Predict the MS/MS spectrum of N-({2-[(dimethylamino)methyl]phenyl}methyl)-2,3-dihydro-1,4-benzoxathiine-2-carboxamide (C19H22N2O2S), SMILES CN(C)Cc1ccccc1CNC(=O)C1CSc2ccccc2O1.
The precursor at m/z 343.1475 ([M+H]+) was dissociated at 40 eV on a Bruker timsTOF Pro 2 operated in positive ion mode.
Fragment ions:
**Abundant [> 30 %]** 151.0219 [C8H7OS+],174.0921 [C11H12NO+]
**Less abundant [5–30 %]** 105.0709 [C8H9+],118.0662 [C8H8N+],120.0817 [C8H10N+],123.0275 [C7H7S+]
**Low abundance [≤ 5 %]** 107.0503 [C7H7O+],219.1511
